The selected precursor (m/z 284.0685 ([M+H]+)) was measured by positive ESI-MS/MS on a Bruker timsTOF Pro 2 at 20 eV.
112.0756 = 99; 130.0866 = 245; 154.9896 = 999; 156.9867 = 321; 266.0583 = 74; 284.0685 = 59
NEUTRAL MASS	283.0611
CANDIDATE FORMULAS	C13H14ClNO4 (+0.3 ppm), C8H14ClF4NO3 (+4.9 ppm), C11H13N3O4S (-5.1 ppm); 37 CHNOPSFCl formulas within 10 ppm
FORMULA	C13H14ClNO4
PRECURSOR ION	C13H15ClNO4+
FRAGMENTS	266.0583 C13H13ClNO3+, 154.9896 C7H4ClO2+, 130.0866 C6H12NO2+, 112.0756 C6H10NO+
SMILES	CN(C(=O)c1ccc(O)c(Cl)c1)C1CC(C(=O)O)C1
NAME	(1s,3s)-3-(N-methyl-3-chloro-4-hydroxybenzamido)cyclobutane-1-carboxylic acid
